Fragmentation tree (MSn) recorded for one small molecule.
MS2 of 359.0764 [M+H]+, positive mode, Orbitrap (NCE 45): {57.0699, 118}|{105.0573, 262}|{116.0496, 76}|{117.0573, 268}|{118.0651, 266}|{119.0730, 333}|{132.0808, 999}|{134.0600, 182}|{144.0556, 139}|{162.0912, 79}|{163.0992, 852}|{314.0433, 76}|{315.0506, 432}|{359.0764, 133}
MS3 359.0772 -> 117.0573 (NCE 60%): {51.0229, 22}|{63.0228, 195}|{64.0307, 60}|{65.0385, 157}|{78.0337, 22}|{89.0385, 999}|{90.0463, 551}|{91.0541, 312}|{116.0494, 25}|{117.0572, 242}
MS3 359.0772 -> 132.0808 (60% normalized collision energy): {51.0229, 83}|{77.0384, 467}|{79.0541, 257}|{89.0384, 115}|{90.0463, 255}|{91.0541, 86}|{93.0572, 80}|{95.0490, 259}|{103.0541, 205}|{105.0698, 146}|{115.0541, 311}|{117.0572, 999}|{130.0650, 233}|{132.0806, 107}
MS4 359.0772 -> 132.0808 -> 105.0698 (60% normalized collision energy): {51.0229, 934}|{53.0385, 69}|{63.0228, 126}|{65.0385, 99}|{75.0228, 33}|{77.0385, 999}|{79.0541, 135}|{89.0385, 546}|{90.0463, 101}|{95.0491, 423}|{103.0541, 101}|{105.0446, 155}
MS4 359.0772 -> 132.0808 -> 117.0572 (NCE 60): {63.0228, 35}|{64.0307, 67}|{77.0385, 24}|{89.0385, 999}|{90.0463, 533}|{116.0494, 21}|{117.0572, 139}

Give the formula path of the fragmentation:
C16H15ClF3N2O2+ -(C8H8ClF3NO2)-> C8H7N+
C16H15ClF3N2O2+ -(C7H5ClF3NO2)-> C9H10N+ -(CHN)-> C8H9+
C16H15ClF3N2O2+ -(C7H5ClF3NO2)-> C9H10N+ -(CH3)-> C8H7N+
formula: C16H14ClF3N2O2
smiles: FC(F)(F)c1cnc(Oc2ccc(N3CCOCC3)cc2)c(Cl)c1
